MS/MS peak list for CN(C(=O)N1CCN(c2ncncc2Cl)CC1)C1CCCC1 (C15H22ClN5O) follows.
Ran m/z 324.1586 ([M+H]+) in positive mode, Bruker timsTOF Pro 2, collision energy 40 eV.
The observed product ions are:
masses = { 69.070, 126.092, 127.088, 129.022, 130.017, 156.033, 182.048, 183.044, 189.078, 195.150, 199.075, 225.055 };
heights = { 146, 591, 295, 567, 170, 999, 155, 277, 69, 172, 289, 331 };
ion = ["C5H9+", "C7H12NO+", "C6H11N2O+", "", "C4H5ClN3+", "C6H7ClN3+", "C8H9ClN3+", "C7H8ClN4+", "C9H9N4O+", "C11H19N2O+", "C8H12ClN4+", "C9H10ClN4O+"]
Ion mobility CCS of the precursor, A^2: 175.4
